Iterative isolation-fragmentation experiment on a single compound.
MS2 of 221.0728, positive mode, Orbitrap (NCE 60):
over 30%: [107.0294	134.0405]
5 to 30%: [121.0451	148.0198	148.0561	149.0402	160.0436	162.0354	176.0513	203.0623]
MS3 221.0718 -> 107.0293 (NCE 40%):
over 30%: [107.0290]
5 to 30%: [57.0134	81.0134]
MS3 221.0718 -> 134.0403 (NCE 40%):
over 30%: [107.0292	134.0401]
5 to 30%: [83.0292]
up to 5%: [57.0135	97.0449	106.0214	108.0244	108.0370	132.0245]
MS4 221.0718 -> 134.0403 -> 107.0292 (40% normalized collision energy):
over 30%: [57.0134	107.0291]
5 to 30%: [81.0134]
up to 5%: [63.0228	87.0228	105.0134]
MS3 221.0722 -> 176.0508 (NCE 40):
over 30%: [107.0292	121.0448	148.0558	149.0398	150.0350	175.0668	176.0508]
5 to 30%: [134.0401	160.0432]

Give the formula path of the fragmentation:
C11H10FN2O2+ -(C4H6N2O2)-> C7H4F+
C11H10FN2O2+ -(CH3NO)-> C10H7FNO+
How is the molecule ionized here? [M+H]+. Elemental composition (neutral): C11H9FN2O2. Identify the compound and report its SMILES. Cn1cncc1-c1cc(F)ccc1C(=O)O.
